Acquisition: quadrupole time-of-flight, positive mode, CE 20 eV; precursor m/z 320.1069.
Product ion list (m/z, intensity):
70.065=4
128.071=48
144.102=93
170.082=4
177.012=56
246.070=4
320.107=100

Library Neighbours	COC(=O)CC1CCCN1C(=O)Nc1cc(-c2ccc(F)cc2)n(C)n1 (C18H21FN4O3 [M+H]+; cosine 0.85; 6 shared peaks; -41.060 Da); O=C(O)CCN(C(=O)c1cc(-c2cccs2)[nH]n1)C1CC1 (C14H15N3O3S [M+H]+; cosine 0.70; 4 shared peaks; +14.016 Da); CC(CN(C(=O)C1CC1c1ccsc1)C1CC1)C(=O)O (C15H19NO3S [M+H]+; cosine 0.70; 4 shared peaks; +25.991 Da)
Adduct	[M+H]+
Formula	C15H17N3O3S
Fragments	246.070 C12H12N3OS+, 177.012 C8H5N2OS+, 170.082 C8H12NO3+, 144.102 C7H14NO2+, 128.071 C6H10NO2+, 70.065 C4H8N+
Diagnostic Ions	70.065 = pyrrolinium (proline/pyrrolidine immonium)
Name	methyl 2-(1-{3-aminothieno[2,3-b]pyridine-2-carbonyl}pyrrolidin-2-yl)acetate
Smiles	COC(=O)CC1CCCN1C(=O)c1sc2ncccc2c1N
